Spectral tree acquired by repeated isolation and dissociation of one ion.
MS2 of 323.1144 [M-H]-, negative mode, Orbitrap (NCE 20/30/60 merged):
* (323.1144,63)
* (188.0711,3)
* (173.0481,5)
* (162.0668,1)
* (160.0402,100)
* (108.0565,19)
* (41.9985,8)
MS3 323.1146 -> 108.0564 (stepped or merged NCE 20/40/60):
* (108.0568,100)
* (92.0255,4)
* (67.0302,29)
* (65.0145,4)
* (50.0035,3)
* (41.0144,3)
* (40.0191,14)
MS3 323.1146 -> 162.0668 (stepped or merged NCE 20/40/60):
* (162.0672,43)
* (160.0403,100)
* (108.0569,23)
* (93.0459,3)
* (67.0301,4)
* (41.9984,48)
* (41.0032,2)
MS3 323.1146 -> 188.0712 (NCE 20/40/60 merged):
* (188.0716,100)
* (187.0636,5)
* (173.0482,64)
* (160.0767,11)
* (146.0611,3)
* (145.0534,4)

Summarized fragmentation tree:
C17H15N4O3- -(C12H9NO3)-> C5H6N3-
C17H15N4O3- -(C9H7NO2)-> C8H8N3O-
C17H15N4O3- -(C6H5N3O)-> C11H10NO2-
Formula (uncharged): C17H16N4O3
Tentative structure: Cc1ccc2c(c1)C(=O)N(C(C)C(=O)Nc1ccnc(C)n1)C2=O
